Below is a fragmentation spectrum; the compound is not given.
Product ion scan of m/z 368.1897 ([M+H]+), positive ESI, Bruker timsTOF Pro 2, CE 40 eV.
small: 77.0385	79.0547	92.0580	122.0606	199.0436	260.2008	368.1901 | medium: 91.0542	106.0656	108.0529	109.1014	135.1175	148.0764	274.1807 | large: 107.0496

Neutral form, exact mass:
367.1817
State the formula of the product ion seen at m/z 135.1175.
C10H15+
Give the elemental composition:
C19H29NO4S
Unsaturation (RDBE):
6
Translate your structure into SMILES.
C1CCCC(C(C)CC(=O)NCc2ccc(S(=O)(=O)CCO)cc2)C1
Molecule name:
3-cyclohexyl-N-{[4-(2-hydroxyethanesulfonyl)phenyl]methyl}butanamide
